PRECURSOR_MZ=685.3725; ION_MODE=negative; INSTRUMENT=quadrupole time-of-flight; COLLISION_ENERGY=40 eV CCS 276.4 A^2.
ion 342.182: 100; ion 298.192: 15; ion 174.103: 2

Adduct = [2M-H]-
Neutral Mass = 343.1896
Formula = C19H25N3O3
Fragments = 342.182 C19H24N3O3-, 298.192 C18H24N3O-
Groups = carboxylic acid; pyrrolidine; pyrimidine
Smiles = O=C(O)C1CN(c2cc(C3CC3)nc(C3CC3)n2)CC1C1CCOC1
